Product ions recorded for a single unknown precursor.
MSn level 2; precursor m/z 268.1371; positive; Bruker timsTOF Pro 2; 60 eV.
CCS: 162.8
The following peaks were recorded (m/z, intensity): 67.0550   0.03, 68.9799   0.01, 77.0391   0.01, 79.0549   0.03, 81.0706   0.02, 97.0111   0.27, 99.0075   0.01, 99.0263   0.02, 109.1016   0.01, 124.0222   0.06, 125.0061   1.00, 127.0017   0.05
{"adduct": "[M+H]+", "precursor_ion": "C14H22NO2S+", "formula": "C14H21NO2S", "rdbe": "5", "smiles": "Cc1ccc(C(=O)NC2CC(C)(C)OC2(C)C)s1"}
